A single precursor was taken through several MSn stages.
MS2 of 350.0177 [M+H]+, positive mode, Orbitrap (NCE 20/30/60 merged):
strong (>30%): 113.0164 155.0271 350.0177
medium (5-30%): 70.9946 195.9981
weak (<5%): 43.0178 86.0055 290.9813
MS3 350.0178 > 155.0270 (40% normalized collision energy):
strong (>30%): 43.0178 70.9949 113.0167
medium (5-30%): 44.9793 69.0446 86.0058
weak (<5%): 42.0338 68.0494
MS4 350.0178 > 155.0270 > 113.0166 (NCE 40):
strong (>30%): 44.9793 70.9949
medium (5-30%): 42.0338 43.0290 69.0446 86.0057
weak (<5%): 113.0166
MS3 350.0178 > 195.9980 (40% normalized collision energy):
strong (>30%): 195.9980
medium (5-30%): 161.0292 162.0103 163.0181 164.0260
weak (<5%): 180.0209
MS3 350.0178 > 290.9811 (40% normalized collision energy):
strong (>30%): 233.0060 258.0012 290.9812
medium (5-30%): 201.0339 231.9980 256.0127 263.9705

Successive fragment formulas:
C15H13ClN3OS2+ -(C9H6ClNS)-> C6H7N2OS+ -(C2H2O)-> C4H5N2S+
C15H13ClN3OS2+ -(C6H6N2OS)-> C9H7ClNS+
C15H13ClN3OS2+ -(C2H5NO)-> C13H8ClN2S2+
Formula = C15H12ClN3OS2
Smiles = N(C(C)=O)c1nc(CSc2ccnc3cc(Cl)ccc23)cs1
Name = N-(4-{[(7-chloroquinolin-4-yl)sulfanyl]methyl}-1,3-thiazol-2-yl)acetamide
